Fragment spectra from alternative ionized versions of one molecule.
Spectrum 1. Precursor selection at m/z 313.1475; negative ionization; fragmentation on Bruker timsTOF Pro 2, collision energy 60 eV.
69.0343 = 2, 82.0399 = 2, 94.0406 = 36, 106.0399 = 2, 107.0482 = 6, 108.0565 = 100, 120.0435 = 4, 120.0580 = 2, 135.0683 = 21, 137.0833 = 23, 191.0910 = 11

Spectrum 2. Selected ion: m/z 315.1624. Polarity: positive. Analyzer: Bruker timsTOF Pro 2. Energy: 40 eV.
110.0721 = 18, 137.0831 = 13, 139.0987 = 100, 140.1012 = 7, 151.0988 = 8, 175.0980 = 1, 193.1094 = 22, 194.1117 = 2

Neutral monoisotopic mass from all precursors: 314.1548 from 313.1475 as [M-H]-; 314.1551 from 315.1624 as [M+H]+.
Q: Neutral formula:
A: C17H19FN4O
Q: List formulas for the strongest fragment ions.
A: from the [M+H]+ precursor, 193.1094 C9H13N4O+
Q: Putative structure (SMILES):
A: C1CC(c2nnc[nH]2)CN1C(=O)C1CCC1c1ccc(F)cc1
